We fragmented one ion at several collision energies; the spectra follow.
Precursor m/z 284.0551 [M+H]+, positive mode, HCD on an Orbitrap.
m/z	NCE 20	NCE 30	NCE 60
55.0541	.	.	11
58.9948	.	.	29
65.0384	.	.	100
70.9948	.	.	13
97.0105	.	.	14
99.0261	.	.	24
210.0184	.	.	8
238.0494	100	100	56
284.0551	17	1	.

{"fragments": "238.0494 C12H10F2NS+, 55.0541 C4H7+", "formula": "C13H11F2NO2S", "name": "2-[2-(2,5-difluorophenyl)-1,3-thiazol-4-yl]-2-methylpropanoic acid", "smiles": "CC(C)(C(=O)O)c1csc(-c2cc(F)ccc2F)n1"}
